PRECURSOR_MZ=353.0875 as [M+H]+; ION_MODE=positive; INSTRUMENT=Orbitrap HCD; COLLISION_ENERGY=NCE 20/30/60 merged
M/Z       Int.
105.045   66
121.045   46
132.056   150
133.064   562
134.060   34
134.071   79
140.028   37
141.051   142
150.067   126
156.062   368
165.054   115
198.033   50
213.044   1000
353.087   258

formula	C15H14F2N4O2S
smiles	Fc1cccc(F)c1C(C)NS(=O)(=O)c1cnc2c(cnn2C)c1
